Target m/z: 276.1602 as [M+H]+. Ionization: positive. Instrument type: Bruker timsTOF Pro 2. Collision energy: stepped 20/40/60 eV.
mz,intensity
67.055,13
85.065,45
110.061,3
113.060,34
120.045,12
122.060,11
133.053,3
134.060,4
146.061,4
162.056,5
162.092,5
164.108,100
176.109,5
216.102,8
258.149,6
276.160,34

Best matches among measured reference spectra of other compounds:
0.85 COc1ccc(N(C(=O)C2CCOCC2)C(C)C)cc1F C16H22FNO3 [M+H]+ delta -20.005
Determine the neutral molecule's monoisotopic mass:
275.1521
Which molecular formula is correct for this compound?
C16H21NO3
Give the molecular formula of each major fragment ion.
258.149 C16H20NO2+, 216.102 C13H14NO2+, 164.108 C10H14NO+, 122.060 C7H8NO+, 120.045 C7H6NO+, 113.060 C6H9O2+, 85.065 C5H9O+, 67.055 C5H7+
Substructures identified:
amide; benzene ring
Proposed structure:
CCC1CN(C(=O)C2CCCOC2)c2ccccc2O1
So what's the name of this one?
2-ethyl-4-(oxane-3-carbonyl)-3,4-dihydro-2H-1,4-benzoxazine
